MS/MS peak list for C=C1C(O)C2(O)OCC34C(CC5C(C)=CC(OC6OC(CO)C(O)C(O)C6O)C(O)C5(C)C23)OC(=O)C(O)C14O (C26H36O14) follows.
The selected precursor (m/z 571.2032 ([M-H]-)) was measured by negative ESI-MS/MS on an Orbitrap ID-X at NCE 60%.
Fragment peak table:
(59.013,100) [C2H3O2-]
(71.013,43) [C3H3O2-]
(85.029,11) [C4H5O2-]
(89.024,24) [C3H5O3-]
(99.045,12) [C5H7O2-]
(101.024,26) [C4H5O3-]
(113.024,15) [C5H5O3-]
(125.024,14) [C6H5O3-]
(267.102,14) [C17H15O3-]
(283.134,34) [C18H19O3-]
(299.128,11) [C18H19O4-]
(301.144,10) [C18H21O4-]
